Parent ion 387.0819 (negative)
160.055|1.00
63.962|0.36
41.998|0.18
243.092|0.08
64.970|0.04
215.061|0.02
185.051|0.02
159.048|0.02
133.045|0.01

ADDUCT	[M-H]-
NEUTRAL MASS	388.0893
FORMULA	C19H17FN2O4S
DIAGNOSTIC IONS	41.998 = cyanate
SMILES	O=C(c1cc(-c2ccc(F)cc2)c[nH]1)N1CC(S(=O)(=O)Cc2ccco2)C1
INSTRUMENT	Orbitrap ID-X
COLLISION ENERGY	NCE 60%
